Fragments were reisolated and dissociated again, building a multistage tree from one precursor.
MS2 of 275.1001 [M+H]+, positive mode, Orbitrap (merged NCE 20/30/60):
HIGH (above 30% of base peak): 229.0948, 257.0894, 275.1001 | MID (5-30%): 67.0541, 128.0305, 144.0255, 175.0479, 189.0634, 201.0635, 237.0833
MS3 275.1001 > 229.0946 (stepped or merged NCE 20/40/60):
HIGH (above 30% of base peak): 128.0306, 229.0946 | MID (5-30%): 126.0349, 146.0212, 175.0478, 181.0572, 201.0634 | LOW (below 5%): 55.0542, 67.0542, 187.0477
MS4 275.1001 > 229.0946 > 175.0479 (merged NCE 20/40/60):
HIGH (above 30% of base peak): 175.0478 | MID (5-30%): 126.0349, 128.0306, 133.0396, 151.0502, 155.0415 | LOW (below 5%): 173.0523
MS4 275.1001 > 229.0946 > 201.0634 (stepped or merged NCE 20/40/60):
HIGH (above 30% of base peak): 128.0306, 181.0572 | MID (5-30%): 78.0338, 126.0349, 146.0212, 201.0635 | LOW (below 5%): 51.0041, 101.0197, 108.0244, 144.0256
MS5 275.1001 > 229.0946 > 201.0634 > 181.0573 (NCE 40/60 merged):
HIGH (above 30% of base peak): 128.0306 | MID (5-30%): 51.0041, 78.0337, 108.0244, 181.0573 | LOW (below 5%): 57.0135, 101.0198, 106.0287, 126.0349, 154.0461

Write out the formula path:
C12H14F3N2O2+ -(CH2O2)-> C11H12F3N2+ -(C4H6)-> C7H6F3N2+
C12H14F3N2O2+ -(CH2O2)-> C11H12F3N2+ -(C2H4)-> C9H8F3N2+ -(FH)-> C9H7F2N2+
Formula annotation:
C12H13F3N2O2
Best-matching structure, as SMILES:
O=C(O)C1CCCN(c2ncccc2C(F)(F)F)C1
